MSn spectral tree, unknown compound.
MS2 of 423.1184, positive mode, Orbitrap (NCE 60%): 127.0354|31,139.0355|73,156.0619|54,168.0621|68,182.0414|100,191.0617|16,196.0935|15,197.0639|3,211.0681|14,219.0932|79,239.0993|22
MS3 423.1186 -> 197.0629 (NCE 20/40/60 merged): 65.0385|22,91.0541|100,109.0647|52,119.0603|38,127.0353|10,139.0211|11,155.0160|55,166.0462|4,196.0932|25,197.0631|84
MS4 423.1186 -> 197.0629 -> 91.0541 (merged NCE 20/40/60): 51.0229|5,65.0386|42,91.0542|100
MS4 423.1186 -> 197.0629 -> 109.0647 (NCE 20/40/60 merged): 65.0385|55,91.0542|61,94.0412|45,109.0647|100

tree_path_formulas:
C20H21F2N2O4S+ -(C10H8F2N2O2)-> C10H13O2S+ -(C3H6O2S)-> C7H7+
- What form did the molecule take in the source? [M+H]+
- Which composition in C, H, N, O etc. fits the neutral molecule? C20H20F2N2O4S
- SMILES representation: Cc1ccc(S(=O)(=O)CCCN2C(=O)NC(C)(c3ccc(F)cc3F)C2=O)cc1
